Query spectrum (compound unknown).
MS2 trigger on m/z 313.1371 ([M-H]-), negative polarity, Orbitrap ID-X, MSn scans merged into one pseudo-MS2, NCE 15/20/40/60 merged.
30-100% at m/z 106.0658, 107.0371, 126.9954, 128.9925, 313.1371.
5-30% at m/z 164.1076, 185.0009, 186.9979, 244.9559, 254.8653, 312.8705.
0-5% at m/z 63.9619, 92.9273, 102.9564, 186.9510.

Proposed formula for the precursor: C18H21N2OS-
Anyone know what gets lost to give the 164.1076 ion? C8H7NS
Candidate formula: C18H22N2OS
Calculate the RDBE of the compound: 9
Tentative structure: CCCCOc1ccc(NC(=S)Nc2ccc(C)cc2)cc1
